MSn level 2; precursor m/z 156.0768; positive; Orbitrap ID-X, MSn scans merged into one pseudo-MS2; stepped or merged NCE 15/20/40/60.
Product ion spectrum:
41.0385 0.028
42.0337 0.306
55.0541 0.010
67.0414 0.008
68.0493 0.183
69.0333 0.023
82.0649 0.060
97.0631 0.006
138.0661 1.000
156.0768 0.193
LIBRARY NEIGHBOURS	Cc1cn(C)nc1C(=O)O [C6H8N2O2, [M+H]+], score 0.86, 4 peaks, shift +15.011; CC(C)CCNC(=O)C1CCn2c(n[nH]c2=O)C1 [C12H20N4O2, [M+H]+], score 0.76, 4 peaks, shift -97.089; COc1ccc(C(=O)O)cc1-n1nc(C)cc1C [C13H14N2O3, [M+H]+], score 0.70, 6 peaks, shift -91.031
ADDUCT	[M+H]+
NEUTRAL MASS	155.0695
FORMULA	C6H9N3O2
SMILES	Cn1cc(CCC(=O)O)nn1
